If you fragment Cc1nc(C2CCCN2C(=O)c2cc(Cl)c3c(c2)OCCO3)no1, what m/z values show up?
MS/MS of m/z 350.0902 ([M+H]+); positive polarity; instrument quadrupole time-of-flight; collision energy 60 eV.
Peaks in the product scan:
197.000, 0.41 = C9H6ClO3+ / 172.981, 0.02 / 170.998, 0.17 / 169.006, 0.33 = C8H6ClO2+ / 140.975, 1.00 = C6H2ClO2+ / 113.016, 0.18 = C6H6Cl+
112.979, 0.44 = C5H2ClO+ / 77.039, 0.07 = C6H5+
